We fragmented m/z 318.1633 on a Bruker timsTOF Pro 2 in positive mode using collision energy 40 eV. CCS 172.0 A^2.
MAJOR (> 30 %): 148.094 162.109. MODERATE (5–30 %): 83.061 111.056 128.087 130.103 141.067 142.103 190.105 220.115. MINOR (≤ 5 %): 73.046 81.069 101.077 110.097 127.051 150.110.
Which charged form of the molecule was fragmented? [M+H]+. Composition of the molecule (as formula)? C14H21F2N3O3. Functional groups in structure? amide; piperidine. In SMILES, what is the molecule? CCc1noc(COCC(=O)N2CC(C)C(F)(F)C(C)C2)n1.
